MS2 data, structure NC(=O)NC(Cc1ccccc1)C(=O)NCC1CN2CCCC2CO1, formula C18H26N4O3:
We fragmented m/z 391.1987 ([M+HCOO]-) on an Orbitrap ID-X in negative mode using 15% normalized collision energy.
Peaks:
41.9981 8
44.9977 100
285.1605 2
302.1870 15
345.1930 49
391.1990 10
